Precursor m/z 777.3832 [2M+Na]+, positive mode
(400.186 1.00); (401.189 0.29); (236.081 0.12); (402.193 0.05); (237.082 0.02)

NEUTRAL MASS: 377.1964
FORMULA: C20H23N7O
RDBE: 13
NAME: N-[5-methyl-1-(4-methylphenyl)-1H-pyrazol-3-yl]-4-(pyrazin-2-yl)piperazine-1-carboxamide
SMILES: Cc1ccc(-n2nc(NC(=O)N3CCN(c4cnccn4)CC3)cc2C)cc1
INSTRUMENT: Bruker timsTOF Pro 2
COLLISION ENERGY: 20/40/60 eV combined
CCS: 284.8
